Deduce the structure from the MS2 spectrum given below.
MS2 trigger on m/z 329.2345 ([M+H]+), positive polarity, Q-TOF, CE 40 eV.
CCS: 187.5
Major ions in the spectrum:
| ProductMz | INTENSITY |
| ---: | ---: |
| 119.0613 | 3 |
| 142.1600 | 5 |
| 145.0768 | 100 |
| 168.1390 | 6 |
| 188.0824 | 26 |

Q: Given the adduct [M+H]+, what is the neutral mass? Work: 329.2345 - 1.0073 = 328.2272 Da.
At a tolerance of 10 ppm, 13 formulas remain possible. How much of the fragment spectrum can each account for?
C19H28N4O +2.8 ppm, 100%
C14H28F4N4 +6.7 ppm, 22%
C12H25FN10 +7.5 ppm, 29%
best_formula=C19H28N4O ppm_error=+2.8 rdbe=8
What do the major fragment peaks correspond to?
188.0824 C10H10N3O+, loss of C9H19N
168.1390 C10H18NO+, loss of C9H11N3
145.0768 C9H9N2+, loss of C10H20N2O
142.1600 C9H20N+, loss of C10H9N3O
Assign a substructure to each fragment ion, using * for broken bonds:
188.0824 *C(=O)NCc1cn2cc(C)ccc2n1
168.1390 *C(=O)N1CCCC1CC(C)(C)C
145.0768 *Cc1cn2cc(C)ccc2n1
142.1600 *N1CCCC1CC(C)(C)C
Identified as 2-(2,2-dimethylpropyl)-N-({6-methylimidazo[1,2-a]pyridin-2-yl}methyl)pyrrolidine-1-carboxamide (C19H28N4O); SMILES: C1CCC(CC(C)(C)C)N1C(=O)NCc1cn2cc(C)ccc2n1
